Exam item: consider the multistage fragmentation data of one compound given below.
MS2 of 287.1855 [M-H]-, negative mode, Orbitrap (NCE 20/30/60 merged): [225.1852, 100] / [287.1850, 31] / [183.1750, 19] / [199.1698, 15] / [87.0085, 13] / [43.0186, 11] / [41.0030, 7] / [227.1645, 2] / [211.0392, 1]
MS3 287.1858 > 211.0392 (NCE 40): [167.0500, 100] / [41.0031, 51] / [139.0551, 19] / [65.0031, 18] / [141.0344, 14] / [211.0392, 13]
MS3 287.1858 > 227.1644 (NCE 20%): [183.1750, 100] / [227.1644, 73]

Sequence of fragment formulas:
C15H27O5- -(C2H4O2)-> C13H23O3-
formula: C15H28O5
class: Fatty Acyls / Fatty acids and conjugates
name: 2-decyl-3-hydroxypentanedioic acid
smiles: CCCCCCCCCCC(C(=O)O)C(O)CC(=O)O
